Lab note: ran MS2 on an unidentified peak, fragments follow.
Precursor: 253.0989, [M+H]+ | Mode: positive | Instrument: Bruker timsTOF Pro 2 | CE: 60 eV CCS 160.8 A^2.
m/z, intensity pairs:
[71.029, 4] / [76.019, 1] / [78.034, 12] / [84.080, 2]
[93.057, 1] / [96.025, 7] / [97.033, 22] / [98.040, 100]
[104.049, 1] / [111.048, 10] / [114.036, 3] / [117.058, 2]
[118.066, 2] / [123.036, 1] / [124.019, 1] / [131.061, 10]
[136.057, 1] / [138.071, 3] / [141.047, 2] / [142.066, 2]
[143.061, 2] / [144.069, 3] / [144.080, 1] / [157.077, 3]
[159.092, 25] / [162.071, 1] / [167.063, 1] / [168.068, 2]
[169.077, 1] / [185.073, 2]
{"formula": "C12H13FN2O3", "smiles": "C1CCCC1(NC(=O)c1ccncc1F)C(=O)O"}
